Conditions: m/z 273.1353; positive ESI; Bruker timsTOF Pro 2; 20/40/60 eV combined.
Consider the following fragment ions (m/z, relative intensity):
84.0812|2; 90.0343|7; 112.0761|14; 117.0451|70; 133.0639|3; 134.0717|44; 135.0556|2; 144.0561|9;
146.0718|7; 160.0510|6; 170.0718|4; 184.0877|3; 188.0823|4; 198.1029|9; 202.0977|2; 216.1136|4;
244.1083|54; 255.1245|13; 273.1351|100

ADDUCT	[M+H]+
FORMULA	C14H16N4O2
SMILES	CC1(C(=O)Nc2cc3cc[nH]c3cn2)CCC(=O)NC1
